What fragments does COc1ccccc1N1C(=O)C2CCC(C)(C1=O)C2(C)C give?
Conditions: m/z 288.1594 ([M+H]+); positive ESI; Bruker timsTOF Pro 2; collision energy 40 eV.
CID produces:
**STRONG [30-100%]** 94.0657 [C6H8N+]; 109.1019 [C8H13+]; 122.0608 [C7H8NO+]; 135.0323 [C7H5NO2+]; 150.0556 [C8H8NO2+]
**MEDIUM [5-30%]** 67.0548 [C5H7+]; 69.0699 [C5H9+]; 77.0389 [C6H5+]; 81.0700 [C6H9+]; 92.0501 [C6H6N+]; 93.0341 [C6H5O+]; 95.0493 [C6H7O+]; 124.0763 [C7H10NO+]; 137.0968 [C9H13O+]
**WEAK [0-5%]** 109.0523 [C6H7NO+]; 111.1174 [C8H15+]
